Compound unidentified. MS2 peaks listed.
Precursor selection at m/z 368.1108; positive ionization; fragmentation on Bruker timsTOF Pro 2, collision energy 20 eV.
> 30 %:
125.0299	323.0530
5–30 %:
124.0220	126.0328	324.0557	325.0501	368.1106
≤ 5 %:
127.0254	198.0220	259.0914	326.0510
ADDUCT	[M+H]+
PRECURSOR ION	C16H22N3O3S2+
FORMULA	C16H21N3O3S2
RDBE	8
SMILES	c1cc(S(=O)(=O)NCC(c2cccs2)N(C)C)ccc1C(=O)NC
NAME	4-{[2-(dimethylamino)-2-(thiophen-2-yl)ethyl]sulfamoyl}-N-methylbenzamide
